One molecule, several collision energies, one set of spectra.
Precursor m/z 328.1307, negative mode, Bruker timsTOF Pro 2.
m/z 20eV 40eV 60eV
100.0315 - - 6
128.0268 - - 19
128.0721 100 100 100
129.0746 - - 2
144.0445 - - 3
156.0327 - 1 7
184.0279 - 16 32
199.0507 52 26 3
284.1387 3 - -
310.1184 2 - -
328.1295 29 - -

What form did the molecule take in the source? [M-H]-. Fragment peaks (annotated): 199.0507 C11H7N2O2-; 184.0279 C10H4N2O2-; 128.0721 C6H10NO2-. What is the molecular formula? C17H19N3O4. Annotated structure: Cn1nc(CC(=O)N2CCCCC2C(=O)O)c2ccccc2c1=O.
